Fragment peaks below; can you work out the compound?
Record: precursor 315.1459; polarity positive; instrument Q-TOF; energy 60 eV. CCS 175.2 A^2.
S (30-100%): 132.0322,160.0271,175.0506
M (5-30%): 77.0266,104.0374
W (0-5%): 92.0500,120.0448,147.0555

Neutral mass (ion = [M+H]+): 315.1459 - 1.0073 = 314.1386 Da.
Accurate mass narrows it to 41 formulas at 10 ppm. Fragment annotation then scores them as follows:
C16H18N4O3 +2.3 ppm, 97%
C11H19ClN8O +5.1 ppm, 97%
C10H19N8O2P +5.6 ppm, 100%
C9H15FN10O2 +7.2 ppm, 97%
Candidate C16H18N4O3 preferred (+2.3 ppm, RDBE 10); candidates such as C10H19N8O2P achieve the same coverage only with more heteroatom kinds.
Breaking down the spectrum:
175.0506 C9H7N2O2+, loss of C7H12N2O
160.0271 C8H4N2O2+, loss of C8H15N2O
132.0322 C7H4N2O+, loss of C9H15N2O2
104.0374 C6H4N2+, loss of C10H15N2O3
77.0266 C5H3N+, loss of C11H16N3O3
Possible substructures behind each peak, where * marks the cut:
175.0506 *C(=O)c1cnn2cccc(OC)c12
160.0271 *Oc1cccn2ncc(C(*)=O)c12
132.0322 *Oc1cccn2ncc(*)c12
Everything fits 3-(cyclopropylmethyl)-1-{4-methoxypyrazolo[1,5-a]pyridine-3-carbonyl}imidazolidin-4-one, C16H18N4O3, SMILES COc1cccn2ncc(C(=O)N3CC(=O)N(CC4CC4)C3)c12.
